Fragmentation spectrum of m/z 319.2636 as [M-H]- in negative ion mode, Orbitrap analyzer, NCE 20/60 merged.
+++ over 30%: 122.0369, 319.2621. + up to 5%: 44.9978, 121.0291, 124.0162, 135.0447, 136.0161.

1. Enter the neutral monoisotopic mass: 320.2715
2. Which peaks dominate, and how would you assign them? 135.0447 C8H7O2-; 122.0369 C7H6O2-
3. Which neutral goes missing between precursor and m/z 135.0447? C13H28
4. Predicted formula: C21H36O2
5. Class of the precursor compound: Benzenoids > Phenols > Benzenediols
6. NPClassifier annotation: Polyketides; Aromatic polyketides; Catechols with side chains
7. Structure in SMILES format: C(CCCCCCCC)CCCCCCc1cccc(O)c1O
8. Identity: 3-Pentadecylcatechol
9. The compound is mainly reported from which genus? Gluta
